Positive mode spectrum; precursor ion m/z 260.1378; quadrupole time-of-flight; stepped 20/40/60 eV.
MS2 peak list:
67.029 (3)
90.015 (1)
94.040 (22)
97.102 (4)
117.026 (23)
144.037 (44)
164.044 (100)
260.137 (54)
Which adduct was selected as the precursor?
[M+H]+
Which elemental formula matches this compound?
C12H16F3N3
Best-matching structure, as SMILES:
FC(F)(F)c1ccnc(NC2CCCCCC2)n1
